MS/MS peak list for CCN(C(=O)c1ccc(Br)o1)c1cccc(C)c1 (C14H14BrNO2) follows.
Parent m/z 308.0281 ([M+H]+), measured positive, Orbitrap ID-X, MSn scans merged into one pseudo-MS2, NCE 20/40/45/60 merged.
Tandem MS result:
High (> 30 %) | 308.028 [C14H15BrNO2+], 172.923 [C5H2BrO2+], 116.933 [C3H2Br+]
Mid (5–30 %) | 171.939 [C5H3BrNO+], 162.091 [C10H12NO+], 134.060 [C8H8NO+], 106.065 [C7H8N+], 91.054 [C7H7+], 66.010 [C4H2O+], 65.038, 65.026, 53.002 [C3HO+]
